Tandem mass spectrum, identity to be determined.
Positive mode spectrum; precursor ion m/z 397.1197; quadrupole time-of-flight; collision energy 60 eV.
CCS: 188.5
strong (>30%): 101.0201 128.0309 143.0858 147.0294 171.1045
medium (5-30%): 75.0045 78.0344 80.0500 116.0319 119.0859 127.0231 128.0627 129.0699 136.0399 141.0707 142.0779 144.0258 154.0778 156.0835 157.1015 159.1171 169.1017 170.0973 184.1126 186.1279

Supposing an [M+H]+ ion, M works out to 397.1197 - 1.0073 = 396.1124 Da.
Accurate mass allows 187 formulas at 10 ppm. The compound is C19H19F3N2O2S (+1.2 ppm, 10 rings plus double bonds).
Consistent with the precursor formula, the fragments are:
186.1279 C13H16N+, loss of C6H4F3NO2S
171.1045 C12H13N+, loss of C7H7F3NO2S
169.1017 C13H13+, loss of C6H7F3N2O2S
143.0858 C11H11+, loss of C8H9F3N2O2S
142.0779 C11H10+, loss of C8H10F3N2O2S
128.0309 C6H4F2N+, loss of C13H16FNO2S
80.0500 C5H6N+, loss of C14H14F3NO2S
Compound: Cc1cc(C)cc(C2=CCN(S(=O)(=O)c3cccnc3C(F)(F)F)CC2)c1; Formula: C19H19F3N2O2S
